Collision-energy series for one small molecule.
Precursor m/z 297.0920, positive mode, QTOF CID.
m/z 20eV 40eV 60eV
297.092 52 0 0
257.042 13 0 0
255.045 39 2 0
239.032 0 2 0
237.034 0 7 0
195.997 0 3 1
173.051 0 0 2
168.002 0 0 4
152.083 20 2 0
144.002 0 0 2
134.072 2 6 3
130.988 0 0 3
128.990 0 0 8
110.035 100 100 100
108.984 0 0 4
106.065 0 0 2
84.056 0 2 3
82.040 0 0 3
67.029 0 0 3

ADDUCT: [M+H]+
FORMULA: C13H14ClFN4O
SMILES: CC(C)n1ncc(C(=O)Nc2ccc(F)c(Cl)c2)c1N
